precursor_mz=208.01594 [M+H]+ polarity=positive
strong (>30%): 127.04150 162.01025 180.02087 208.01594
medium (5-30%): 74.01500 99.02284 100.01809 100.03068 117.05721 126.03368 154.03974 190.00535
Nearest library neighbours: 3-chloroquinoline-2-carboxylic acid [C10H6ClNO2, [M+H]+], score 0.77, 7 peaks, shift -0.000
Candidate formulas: C10H6ClNO2 (-0.2 ppm), C5H3F2N3O4 (-2.4 ppm), C6H4F3N3S (+4.2 ppm), C5H9ClF3NS (-4.7 ppm), C6H7FNO4P (-4.9 ppm); 8 CHNOPSFCl formulas within 5 ppm
Which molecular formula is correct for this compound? C10H6ClNO2
In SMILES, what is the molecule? O=C(O)c1cc(Cl)cc2cccnc12
State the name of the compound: 6-chloroquinoline-8-carboxylic acid
Which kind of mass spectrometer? Orbitrap ID-X, MSn scans merged into one pseudo-MS2
CE: stepped or merged NCE 20/40/60
